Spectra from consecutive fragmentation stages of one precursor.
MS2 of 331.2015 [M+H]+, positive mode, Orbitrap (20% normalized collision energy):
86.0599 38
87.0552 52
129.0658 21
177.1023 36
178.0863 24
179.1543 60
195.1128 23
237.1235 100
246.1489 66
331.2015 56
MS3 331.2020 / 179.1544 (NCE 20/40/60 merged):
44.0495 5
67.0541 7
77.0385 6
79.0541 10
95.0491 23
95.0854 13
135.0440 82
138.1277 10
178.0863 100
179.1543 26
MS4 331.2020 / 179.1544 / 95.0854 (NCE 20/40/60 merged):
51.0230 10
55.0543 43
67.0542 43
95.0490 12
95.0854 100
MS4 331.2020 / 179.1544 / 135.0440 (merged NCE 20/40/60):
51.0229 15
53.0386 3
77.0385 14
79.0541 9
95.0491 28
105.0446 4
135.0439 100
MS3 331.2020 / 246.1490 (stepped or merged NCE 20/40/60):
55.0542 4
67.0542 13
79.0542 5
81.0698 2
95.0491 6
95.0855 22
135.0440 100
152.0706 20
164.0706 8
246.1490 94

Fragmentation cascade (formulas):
C19H27N2O3+, minus C8H8O3 gives C11H19N2+, minus C4H8N2 gives C7H11+
C19H27N2O3+, minus C4H7NO gives C15H20NO2+
{"formula": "C19H26N2O3", "smiles": "CC(=O)N1CCN(C(=O)c2occ3c2CCC3)CC12CCCCC2"}
